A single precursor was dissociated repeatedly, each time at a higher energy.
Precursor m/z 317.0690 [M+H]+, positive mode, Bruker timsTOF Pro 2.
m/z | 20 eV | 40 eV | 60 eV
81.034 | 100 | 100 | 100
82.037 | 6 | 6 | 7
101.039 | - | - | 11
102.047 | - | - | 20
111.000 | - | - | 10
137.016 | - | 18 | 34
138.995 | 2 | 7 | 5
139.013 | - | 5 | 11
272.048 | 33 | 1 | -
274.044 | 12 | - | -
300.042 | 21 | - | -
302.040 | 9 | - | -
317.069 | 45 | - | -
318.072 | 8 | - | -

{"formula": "C16H13ClN2O3", "smiles": "O=C(Cc1coc(-c2ccc(Cl)cc2)n1)NCc1ccoc1", "name": "2-[2-(4-chlorophenyl)-1,3-oxazol-4-yl]-N-[(furan-3-yl)methyl]acetamide"}
